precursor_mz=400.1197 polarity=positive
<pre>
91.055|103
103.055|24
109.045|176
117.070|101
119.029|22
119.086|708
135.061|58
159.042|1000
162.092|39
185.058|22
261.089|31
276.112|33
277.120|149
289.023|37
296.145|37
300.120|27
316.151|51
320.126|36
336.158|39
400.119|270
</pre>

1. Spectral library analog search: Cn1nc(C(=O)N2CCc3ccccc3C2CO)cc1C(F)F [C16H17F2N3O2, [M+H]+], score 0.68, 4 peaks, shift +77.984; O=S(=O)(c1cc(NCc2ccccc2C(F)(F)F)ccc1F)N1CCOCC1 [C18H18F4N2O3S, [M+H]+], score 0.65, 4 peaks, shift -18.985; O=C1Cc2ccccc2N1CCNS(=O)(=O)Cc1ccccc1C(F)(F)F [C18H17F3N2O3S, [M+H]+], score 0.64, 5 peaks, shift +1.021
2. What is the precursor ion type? [M+H]+
3. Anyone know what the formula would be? C19H20F3NO3S
4. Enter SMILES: Cc1ccccc1CCNC(=O)CS(=O)(=O)Cc1ccc(C(F)(F)F)cc1
5. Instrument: Bruker timsTOF Pro 2
6. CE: stepped 20/40/60 eV
7. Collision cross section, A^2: 193.4
